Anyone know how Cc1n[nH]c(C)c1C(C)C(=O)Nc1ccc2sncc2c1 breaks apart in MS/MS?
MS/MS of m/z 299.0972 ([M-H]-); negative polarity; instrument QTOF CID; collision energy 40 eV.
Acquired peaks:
strong (>30%): 149.0182 [C7H5N2S-] 174.9983 [C8H3N2OS-] 148.0109 [C7H4N2S-]
medium (5-30%): 121.0770 [C7H9N2-] 115.0310 [C7H3N2-] 117.0454 [C7H5N2-] 133.0003 [C7H3NS-]
weak (<5%): 123.0919 [C7H11N2-] 299.0969 [C15H15N4OS-] 122.0081 149.0717 [C8H9N2O-] 117.0482 149.0755
Ion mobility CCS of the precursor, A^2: 175.2
